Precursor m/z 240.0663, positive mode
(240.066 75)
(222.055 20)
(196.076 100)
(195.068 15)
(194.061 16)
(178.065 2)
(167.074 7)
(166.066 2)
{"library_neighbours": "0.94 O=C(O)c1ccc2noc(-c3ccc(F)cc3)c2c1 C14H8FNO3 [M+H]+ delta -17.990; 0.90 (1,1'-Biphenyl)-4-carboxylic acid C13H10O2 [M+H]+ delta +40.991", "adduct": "[M+H]+", "formula": "C14H9NO3", "smiles": "O=C(O)c1ccc2noc(-c3ccccc3)c2c1", "instrument": "Bruker timsTOF Pro 2", "collision_energy": "20 eV", "ccs": "151.5"}
